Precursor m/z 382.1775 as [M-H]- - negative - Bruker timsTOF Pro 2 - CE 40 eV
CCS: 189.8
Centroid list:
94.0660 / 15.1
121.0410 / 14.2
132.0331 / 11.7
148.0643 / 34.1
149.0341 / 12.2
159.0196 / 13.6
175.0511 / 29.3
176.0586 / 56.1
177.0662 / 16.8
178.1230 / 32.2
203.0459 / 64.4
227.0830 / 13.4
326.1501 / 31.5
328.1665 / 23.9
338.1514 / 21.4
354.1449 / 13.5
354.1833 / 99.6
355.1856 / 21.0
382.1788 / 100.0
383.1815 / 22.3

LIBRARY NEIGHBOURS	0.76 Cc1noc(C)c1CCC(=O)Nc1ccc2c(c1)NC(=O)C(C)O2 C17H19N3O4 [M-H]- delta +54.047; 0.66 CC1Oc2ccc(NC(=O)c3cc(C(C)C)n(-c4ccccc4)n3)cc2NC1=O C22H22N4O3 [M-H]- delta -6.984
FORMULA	C21H25N3O4
FRAGMENTS	354.1833 C20H24N3O3-; 203.0459 C10H7N2O3-; 176.0586 C9H8N2O2-
SMILES	Cc1cc(C(=O)Nc2ccc3c(c2)NC(=O)C(C)O3)c(C)n1C1CCOCC1
NAME	2,5-dimethyl-N-(2-methyl-3-oxo-3,4-dihydro-2H-1,4-benzoxazin-6-yl)-1-(oxan-4-yl)-1H-pyrrole-3-carboxamide
